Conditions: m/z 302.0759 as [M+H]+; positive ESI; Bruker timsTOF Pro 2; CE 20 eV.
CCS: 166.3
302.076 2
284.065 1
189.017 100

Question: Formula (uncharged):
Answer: C12H10F3N3O3
Question: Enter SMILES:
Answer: c1(OC(F)(F)F)cccc(C(=O)NCc2nc(C)no2)c1
